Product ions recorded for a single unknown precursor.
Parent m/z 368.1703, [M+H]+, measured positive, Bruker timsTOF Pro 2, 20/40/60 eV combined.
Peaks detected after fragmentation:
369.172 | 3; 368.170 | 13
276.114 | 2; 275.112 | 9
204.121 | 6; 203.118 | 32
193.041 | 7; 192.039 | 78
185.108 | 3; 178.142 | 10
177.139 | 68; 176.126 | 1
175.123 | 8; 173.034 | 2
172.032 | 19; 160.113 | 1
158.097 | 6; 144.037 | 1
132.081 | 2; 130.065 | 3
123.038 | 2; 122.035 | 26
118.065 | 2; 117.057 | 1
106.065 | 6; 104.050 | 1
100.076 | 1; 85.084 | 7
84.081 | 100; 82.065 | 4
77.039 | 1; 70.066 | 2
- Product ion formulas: 275.112 C11H14F3N4O+, 203.118 C12H15N2O+, 192.039 C6H5F3N3O+, 175.123 C11H15N2+, 172.032 C6H4F2N3O+, 122.035 C5H4N3O+, 106.065 C7H8N+, 84.081 C5H10N+
- formula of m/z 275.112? C11H14F3N4O+
- Do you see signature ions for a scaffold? 84.081 = tetrahydropyridinium (piperidine type)
- So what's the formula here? C17H20F3N5O
- Which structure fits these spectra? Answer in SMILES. O=C(Nc1ccn(CC(F)(F)F)n1)N1CCCC(Nc2ccccc2)C1
- Any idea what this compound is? 3-(phenylamino)-N-[1-(2,2,2-trifluoroethyl)-1H-pyrazol-3-yl]piperidine-1-carboxamide
